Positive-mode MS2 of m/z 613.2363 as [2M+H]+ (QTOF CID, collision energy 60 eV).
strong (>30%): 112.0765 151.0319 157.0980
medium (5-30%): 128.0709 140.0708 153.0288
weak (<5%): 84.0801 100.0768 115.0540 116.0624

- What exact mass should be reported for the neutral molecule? 306.1135
- Proposed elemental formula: C16H19ClN2O2
- formula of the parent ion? C32H39Cl2N4O4+
- Annotation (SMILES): CC1(C(=O)NC2CCc3c(Cl)cccc32)CCC(=O)NC1
